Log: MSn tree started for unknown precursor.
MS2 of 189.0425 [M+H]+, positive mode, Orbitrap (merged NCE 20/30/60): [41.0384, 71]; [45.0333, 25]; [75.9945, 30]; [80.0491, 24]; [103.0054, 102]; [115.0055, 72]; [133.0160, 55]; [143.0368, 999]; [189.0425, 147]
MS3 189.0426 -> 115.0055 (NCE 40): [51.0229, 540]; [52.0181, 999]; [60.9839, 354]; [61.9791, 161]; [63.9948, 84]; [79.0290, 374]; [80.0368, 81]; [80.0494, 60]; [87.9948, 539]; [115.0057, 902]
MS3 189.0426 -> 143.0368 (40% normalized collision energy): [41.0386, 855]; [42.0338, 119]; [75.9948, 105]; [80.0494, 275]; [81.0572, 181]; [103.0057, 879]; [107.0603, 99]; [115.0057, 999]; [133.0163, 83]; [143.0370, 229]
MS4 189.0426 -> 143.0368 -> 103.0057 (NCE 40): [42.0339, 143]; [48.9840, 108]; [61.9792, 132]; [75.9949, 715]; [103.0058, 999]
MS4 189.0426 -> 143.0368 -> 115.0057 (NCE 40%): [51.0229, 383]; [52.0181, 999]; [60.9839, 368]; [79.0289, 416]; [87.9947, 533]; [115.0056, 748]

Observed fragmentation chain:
C7H10ClN2O2+ -(C3H6O2)-> C4H4ClN2+
C7H10ClN2O2+ -(CH2O2)-> C6H8ClN2+ -(C3H4)-> C3H4ClN2+
C7H10ClN2O2+ -(CH2O2)-> C6H8ClN2+ -(C2H4)-> C4H4ClN2+
Molecular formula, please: C7H9ClN2O2. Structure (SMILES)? CCC(C(=O)O)n1cc(Cl)cn1.
